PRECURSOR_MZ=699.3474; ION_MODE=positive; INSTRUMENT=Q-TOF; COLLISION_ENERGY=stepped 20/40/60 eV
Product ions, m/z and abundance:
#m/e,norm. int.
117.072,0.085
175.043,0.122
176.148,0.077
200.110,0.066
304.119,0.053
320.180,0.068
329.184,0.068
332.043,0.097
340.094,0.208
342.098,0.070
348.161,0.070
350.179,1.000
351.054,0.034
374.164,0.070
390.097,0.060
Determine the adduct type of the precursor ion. [2M+H]+. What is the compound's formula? C19H27NO3S. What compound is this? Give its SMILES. CC1(C)CC(c2ccccc2)N(C(=O)CC2CCCS(=O)(=O)C2)C1.
